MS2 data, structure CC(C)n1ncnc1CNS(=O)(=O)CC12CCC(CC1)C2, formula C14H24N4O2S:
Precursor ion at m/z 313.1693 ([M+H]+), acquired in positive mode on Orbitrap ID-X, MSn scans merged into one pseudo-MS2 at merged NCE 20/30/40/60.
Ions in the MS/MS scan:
strong (>30%): 313.1693 271.1223 109.1011 67.0541
medium (5-30%): 207.1604 190.1338 138.1276 81.0697 55.0542
weak (<5%): 208.1444 100.0502 97.0507 79.0541 65.0385 43.0542 41.0386
